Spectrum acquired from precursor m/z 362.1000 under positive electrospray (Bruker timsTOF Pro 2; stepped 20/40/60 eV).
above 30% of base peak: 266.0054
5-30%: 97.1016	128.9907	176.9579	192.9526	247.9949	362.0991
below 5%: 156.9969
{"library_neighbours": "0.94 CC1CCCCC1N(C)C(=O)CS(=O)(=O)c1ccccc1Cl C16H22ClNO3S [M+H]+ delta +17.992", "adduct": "[M+H]+", "formula": "C16H21ClFNO3S", "fragments": "266.0054 C9H10ClFNO3S+; 247.9949 C9H8ClFNO2S+; 192.9526 C6H3ClFO2S+; 128.9907 C6H3ClF+; 97.1016 C7H13+", "smiles": "CC1CCCCC1N(C)C(=O)CS(=O)(=O)c1ccc(F)c(Cl)c1", "name": "2-(3-chloro-4-fluorobenzenesulfonyl)-N-methyl-N-(2-methylcyclohexyl)acetamide"}
